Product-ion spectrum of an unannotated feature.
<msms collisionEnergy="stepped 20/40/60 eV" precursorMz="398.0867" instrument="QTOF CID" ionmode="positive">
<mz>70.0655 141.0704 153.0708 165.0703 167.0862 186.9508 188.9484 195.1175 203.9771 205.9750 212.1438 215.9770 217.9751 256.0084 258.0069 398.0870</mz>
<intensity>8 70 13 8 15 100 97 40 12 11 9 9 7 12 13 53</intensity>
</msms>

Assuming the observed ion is [M+H]+, M is 398.0867 - 1.0073 = 397.0794 Da.
Elemental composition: C20H20BrN3O, +1.1 ppm, RDBE 12.
Fragment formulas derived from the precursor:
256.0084 C9H11BrN3O+, loss of C11H10
215.9770 C6H7BrN3O+, loss of C14H14
212.1438 C15H18N+, loss of C5H3BrN2O
203.9771 C5H7BrN3O+, loss of C15H14
195.1175 C15H15+, loss of C5H6BrN3O
186.9508 C5H4BrN2O+, loss of C15H17N
167.0862 C13H11+, loss of C7H10BrN3O
153.0708 C12H9+, loss of C8H12BrN3O
141.0704 C11H9+, loss of C9H12BrN3O
Substructures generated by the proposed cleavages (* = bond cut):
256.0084 *C1CCCN1C(=O)c1[nH]nc(C)c1Br
215.9770 *CN(*)C(=O)c1[nH]nc(C)c1Br
212.1438 *N1CCCC1Cc1cccc2ccccc12
203.9771 *N(*)C(=O)c1[nH]nc(C)c1Br
Structure: Cc1n[nH]c(C(=O)N2CCCC2Cc2cccc3ccccc23)c1Br (C20H20BrN3O).
